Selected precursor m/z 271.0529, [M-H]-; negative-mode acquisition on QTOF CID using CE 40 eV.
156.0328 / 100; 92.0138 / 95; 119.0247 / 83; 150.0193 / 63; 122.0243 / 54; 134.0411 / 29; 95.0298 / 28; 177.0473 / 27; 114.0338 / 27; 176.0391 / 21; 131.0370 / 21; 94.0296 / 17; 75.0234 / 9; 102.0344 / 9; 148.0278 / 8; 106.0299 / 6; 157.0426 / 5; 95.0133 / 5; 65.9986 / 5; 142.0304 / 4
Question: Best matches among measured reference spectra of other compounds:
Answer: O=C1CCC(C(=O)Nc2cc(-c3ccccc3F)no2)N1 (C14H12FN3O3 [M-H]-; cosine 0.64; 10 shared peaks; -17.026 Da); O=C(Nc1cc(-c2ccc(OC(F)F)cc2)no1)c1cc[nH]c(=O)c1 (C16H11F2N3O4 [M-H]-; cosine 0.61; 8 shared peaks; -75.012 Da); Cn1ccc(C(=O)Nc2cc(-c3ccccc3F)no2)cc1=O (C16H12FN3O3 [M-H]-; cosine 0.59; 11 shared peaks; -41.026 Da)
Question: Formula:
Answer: C14H9FN2O3
Question: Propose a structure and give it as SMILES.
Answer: O=C(Nc1cc(-c2ccccc2F)no1)c1ccoc1
